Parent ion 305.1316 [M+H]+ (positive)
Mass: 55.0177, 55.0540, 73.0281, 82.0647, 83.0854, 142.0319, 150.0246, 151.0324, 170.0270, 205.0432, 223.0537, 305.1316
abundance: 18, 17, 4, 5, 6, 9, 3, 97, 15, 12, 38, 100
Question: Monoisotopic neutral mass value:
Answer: 304.1245
Question: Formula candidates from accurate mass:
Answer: C16H20N2O2S (-0.7 ppm), C10H19F3N2O5 (-0.9 ppm), C14H14F2N6 (-1.6 ppm), C11H23F3N2S2 (-3.8 ppm); 23 CHNOPSFCl formulas within 5 ppm
Question: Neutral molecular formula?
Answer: C16H20N2O2S
Question: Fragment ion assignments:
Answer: 223.0537 C10H11N2O2S+, 205.0432 C10H9N2OS+, 151.0324 C7H7N2S+, 55.0540 C4H7+, 55.0177 C3H3O+
Question: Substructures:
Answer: carboxylic acid, thioether, benzene ring, imidazole
Question: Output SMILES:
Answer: O=C(O)CCSc1nc2ccccc2n1C1CCCCC1
Question: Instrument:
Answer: Orbitrap ID-X
Question: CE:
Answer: stepped or merged NCE 20/30/45/60
